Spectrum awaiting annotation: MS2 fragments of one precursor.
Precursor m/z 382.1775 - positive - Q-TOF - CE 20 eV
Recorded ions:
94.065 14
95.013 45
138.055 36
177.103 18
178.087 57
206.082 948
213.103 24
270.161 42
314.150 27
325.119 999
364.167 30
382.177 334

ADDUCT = [M+H]+
NEUTRAL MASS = 381.1689
PRECURSOR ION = C21H24N3O4+
FORMULA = C21H23N3O4
SMILES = O=C(NC1CC1)c1cccc(NC(=O)C2CCCN(C(=O)c3ccco3)C2)c1
